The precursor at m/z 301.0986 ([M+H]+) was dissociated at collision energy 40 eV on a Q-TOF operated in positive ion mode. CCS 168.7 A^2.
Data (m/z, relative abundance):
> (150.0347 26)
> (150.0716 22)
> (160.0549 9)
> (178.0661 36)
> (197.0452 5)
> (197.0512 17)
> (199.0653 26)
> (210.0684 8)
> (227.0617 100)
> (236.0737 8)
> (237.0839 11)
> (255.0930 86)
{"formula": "C16H13FN2O3", "smiles": "O=C(O)c1ccc(C(=O)N2CCCc3cc(F)ccc32)cn1"}
